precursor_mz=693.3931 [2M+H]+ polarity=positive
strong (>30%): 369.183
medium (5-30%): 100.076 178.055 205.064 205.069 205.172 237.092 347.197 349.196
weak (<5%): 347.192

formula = C16H30N2O4S
rdbe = 3
smiles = COC1CC(C(=O)N(C)C(C)C2CCCCC2)N(S(C)(=O)=O)C1
instrument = Bruker timsTOF Pro 2
collision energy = 60 eV
ccs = 261.9
